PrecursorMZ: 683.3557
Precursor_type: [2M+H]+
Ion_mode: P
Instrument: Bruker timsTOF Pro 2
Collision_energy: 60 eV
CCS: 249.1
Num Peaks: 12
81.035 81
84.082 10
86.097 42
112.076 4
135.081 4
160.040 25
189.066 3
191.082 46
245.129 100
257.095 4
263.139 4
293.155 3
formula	C19H23N3O3
fragments	245.129 C14H17N2O2+, 191.082 C10H11N2O2+, 160.040 C9H6NO2+, 112.076 C6H10NO+, 86.097 C5H12N+, 84.082 C5H10N+, 81.035 C5H5O+
smiles	c1(CNC(=O)c2cccc(CNC(=O)N(C)C3CCC3)c2)ccco1
name	3-({[cyclobutyl(methyl)carbamoyl]amino}methyl)-N-[(furan-2-yl)methyl]benzamide
